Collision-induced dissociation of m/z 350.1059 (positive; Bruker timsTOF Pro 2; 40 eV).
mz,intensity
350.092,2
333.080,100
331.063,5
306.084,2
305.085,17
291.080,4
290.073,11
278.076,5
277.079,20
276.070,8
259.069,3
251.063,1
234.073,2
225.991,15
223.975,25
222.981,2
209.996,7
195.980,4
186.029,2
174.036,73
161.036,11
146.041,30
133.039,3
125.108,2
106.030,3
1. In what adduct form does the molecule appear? [M+H]+
2. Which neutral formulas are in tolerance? C18H12FN5O2 (+3.2 ppm), C10H22ClFN3O5P (+4.8 ppm), C15H16FN5O2S (-6.4 ppm); 84 CHNOPSFCl formulas within 10 ppm
3. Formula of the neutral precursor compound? C18H12FN5O2
4. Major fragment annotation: 333.080 C18H10FN4O2+, 305.085 C17H10FN4O+, 290.073 C17H9FN3O+, 174.036 C10H5FNO+, 146.041 C9H5FN+
5. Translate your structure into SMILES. c12cc(F)ccc1ncc(C(=O)Nc1ccc3[nH]nc(C(N)=O)c3c1)c2
